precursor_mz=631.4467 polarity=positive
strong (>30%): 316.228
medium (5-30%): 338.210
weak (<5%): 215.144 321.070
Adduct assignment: [2M+H]+. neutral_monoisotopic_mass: 315.2198. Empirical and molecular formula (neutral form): C20H29NO2. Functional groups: amide; alcohol; benzene ring; piperidine. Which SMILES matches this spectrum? CC1(C)CCC(C)(C)c2cc(C(=O)N3CCCC(O)C3)ccc21. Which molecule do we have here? 1-(5,5,8,8-tetramethyl-5,6,7,8-tetrahydronaphthalene-2-carbonyl)piperidin-3-ol. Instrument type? Bruker timsTOF Pro 2. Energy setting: 40 eV. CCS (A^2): 256.3.
